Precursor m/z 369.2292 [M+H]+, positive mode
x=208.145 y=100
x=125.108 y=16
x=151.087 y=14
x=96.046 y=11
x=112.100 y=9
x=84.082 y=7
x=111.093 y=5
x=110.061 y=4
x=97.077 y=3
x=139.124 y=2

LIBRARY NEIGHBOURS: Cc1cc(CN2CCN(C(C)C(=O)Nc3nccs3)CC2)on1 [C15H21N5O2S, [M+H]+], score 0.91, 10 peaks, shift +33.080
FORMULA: C21H28N4O2
FRAGMENTS: 208.145 C11H18N3O+; 151.087 C8H11N2O+; 125.108 C7H13N2+; 112.100 C6H12N2+; 96.046 C5H6NO+
SMILES: C1Cc2ccccc2CN1C(=O)C(C)N1CCN(Cc2cc(C)no2)CC1
INSTRUMENT: Bruker timsTOF Pro 2
COLLISION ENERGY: 40 eV
CCS: 195.7
